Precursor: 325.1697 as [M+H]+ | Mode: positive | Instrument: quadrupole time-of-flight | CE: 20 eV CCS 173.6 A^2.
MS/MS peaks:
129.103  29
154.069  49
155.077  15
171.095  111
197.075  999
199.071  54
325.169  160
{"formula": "C15H24N4O2S", "rdbe": "6", "groups": "lactam, urea, thiazole", "smiles": "C(=O)(NCCc1nc(CC)c(C)s1)NC1CCC(=O)N(C)C1"}
